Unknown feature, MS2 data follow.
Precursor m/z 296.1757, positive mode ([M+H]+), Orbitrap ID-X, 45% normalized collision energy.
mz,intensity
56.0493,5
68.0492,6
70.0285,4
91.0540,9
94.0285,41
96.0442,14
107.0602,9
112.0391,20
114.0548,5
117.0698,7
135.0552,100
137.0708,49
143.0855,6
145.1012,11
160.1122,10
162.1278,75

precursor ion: C18H22N3O+
fragments: 162.1278 C11H16N+, 160.1122 C11H14N+, 145.1012 C11H13+, 137.0708 C7H9N2O+, 135.0552 C7H7N2O+, 107.0602 C6H7N2+, 96.0442 C5H6NO+, 94.0285 C5H4NO+
diagnostic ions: 91.0540 = benzyl/tropylium
formula: C18H21N3O
rdbe: 10
groups: amide; benzene ring; pyrrolidine; pyrimidine
smiles: Cc1ncc(C(=O)N2CCC(Cc3ccccc3)C2)c(C)n1
